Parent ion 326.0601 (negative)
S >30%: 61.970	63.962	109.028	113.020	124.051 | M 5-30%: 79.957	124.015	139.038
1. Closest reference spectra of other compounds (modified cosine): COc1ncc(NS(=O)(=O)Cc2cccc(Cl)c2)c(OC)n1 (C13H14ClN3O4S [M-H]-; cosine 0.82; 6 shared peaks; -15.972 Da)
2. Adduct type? [M-H]-
3. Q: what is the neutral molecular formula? C13H14FN3O4S
4. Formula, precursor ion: C13H13FN3O4S-
5. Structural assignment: COc1ncc(NS(=O)(=O)Cc2ccccc2F)c(OC)n1
6. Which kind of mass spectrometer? Orbitrap ID-X
7. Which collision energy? NCE 60%
